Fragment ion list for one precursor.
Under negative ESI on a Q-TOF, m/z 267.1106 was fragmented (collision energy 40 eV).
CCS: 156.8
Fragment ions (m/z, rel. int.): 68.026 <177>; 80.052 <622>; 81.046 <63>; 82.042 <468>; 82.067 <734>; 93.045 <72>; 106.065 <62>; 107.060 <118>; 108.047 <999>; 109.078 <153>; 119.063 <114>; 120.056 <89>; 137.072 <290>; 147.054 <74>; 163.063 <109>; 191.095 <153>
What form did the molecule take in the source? [M-H]-. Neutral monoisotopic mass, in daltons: 268.1172. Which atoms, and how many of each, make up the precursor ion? C11H15N4O4-. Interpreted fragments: 108.047 C6H6NO-; 82.067 C5H8N-; 80.052 C5H6N-. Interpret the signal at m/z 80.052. C5H6N-. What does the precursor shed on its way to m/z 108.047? C5H9N3O3. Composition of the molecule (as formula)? C11H16N4O4. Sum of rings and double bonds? 6. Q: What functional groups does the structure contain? carboxylic acid; amide; methoxy; pyrrolidine. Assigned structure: COCC1(C(=O)O)CCCN1C(=O)c1cnnn1C.
